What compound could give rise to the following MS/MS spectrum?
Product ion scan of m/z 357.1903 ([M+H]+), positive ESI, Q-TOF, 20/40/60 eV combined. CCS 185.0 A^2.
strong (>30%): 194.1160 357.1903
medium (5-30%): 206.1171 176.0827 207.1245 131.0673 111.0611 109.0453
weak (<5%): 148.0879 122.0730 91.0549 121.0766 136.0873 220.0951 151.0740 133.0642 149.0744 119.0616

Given [M+H]+, one obtains M = 357.1903 - 1.0073 = 356.1830 Da.
formula_candidates=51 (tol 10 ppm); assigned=C17H23F3N4O; error=+1.8 ppm; rdbe=7
Given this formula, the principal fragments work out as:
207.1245 C10H15N4O+, loss of C7H9F3
194.1160 C9H15F3N+, loss of C8H9N3O
176.0827 C9H10N3O+, loss of C8H14F3N
131.0673 C7H9F2+, loss of C10H15FN4O
109.0453 C7H6F+, loss of C10H18F2N4O
Result: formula C17H23F3N4O, SMILES Cc1c(-c2cc(CN(C)C3CCCCC3C(F)(F)F)on2)cnn1C
